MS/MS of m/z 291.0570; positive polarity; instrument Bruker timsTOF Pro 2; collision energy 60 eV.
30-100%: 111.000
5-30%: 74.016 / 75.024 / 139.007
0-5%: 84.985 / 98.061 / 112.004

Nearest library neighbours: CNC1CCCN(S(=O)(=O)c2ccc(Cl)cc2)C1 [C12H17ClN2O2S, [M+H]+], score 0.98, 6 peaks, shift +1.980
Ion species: [M+H]+
Suggest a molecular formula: C11H15ClN2O3S
Q: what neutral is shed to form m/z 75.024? C5H13ClN2O3S
Unsaturation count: 5
Structure, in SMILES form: NCC1CN(S(=O)(=O)c2ccc(Cl)cc2)CCO1
What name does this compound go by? 1-[4-(4-chlorobenzenesulfonyl)morpholin-2-yl]methanamine
